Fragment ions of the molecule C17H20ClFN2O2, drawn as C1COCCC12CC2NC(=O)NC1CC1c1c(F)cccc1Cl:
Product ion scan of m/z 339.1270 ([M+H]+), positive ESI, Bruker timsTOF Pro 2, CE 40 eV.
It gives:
major [> 30 %] at m/z 186.049 [C9H10ClFN+], 111.081 [C7H11O+], 143.007 [C7H5ClF+], 128.108 [C7H14NO+].
moderate [5–30 %] at m/z 134.053 [C9H7F+], 81.071 [C6H9+], 169.022 [C9H7ClF+], 150.072 [C9H9FN+], 110.097 [C7H12N+], 133.046 [C9H6F+], 93.071, 82.066 [C5H8N+].
